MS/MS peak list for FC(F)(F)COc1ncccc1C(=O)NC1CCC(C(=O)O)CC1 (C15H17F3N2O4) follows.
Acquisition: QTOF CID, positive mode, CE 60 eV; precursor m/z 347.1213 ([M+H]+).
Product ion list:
76.019/10 | 78.034/9 | 79.055/20 | 81.071/38 | 90.034/6 | 93.021/4 |
93.046/6 | 96.025/69 | 97.033/4 | 98.041/5 | 106.029/5 | 110.021/4 |
124.021/19 | 126.036/10 | 128.032/19 | 156.027/11 | 176.033/48 | 184.022/17 |
204.028/100
